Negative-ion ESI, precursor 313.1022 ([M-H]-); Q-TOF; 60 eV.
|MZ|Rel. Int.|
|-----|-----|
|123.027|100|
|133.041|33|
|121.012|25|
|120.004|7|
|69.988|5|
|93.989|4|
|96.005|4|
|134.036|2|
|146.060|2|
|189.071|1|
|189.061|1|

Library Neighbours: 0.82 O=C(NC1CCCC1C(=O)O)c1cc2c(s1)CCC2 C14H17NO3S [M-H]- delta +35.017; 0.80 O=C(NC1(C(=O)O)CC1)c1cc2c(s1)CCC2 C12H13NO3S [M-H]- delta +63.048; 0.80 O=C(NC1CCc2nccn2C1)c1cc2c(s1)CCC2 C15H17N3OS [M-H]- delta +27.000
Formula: C17H18N2O2S
Precursor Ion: C17H17N2O2S-
Smiles: CCC(=O)Nc1cccc(NC(=O)c2cc3c(s2)CCC3)c1
